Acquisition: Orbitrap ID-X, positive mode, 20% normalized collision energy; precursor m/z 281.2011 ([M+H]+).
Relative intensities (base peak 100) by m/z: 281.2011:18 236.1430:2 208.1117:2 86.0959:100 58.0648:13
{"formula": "C19H24N2", "smiles": "CN(C)CCCN1c2ccccc2CCc2ccccc21", "name": "imipramine"}
